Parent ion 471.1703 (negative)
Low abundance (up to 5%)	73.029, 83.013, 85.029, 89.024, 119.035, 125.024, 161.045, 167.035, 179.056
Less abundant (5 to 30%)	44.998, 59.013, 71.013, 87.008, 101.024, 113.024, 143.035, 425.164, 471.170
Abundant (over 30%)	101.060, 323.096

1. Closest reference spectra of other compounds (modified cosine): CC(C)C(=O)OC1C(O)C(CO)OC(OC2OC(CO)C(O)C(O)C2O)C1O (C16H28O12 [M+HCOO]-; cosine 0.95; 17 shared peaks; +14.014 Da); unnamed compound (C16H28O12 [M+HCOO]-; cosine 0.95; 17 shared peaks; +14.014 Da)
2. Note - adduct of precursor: [M+HCOO]-
3. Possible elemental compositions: C19H30ClF3N2OS (+0.4 ppm), C16H29Cl2FN6O2 (+1.9 ppm), C17H30O12 (-3.8 ppm); 85 CHNOPSFCl formulas within 5 ppm
4. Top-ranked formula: C17H30O12
5. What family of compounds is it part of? Acyltrehaloses
6. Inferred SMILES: OC1C(O)C(CO)OC(OC2OC(CO)C(O)C(O)C2O)C1OC(=O)C(C)CC
7. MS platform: Orbitrap ID-X
8. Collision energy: stepped or merged NCE 20/30/60
